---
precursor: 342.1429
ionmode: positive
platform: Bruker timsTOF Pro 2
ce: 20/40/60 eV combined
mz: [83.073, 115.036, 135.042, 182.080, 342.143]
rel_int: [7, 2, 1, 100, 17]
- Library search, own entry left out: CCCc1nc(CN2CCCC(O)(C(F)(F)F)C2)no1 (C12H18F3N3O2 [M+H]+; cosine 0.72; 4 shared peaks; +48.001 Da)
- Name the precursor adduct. [M+H]+
- Give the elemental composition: C16H18F3N3O2
- Connectivity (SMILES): N#Cc1ccc(NC(=O)CCN2CCCC2C(O)C(F)(F)F)cc1
